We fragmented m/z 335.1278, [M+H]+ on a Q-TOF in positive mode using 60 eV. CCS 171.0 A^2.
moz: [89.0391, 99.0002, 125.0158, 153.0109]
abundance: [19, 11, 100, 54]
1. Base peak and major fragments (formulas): 153.0109 C8H6ClO+, 125.0158 C7H6Cl+, 89.0391 C7H5+
2. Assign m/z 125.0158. C7H6Cl+
3. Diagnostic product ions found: 125.0158 = chlorobenzyl
4. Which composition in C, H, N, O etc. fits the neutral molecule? C16H19ClN4O2
5. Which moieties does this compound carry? amide, benzene ring, morpholine, aryl chloride
6. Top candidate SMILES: c1(C)cccc(C(=O)N2CCOC(c3nncn3CC)C2)c1Cl
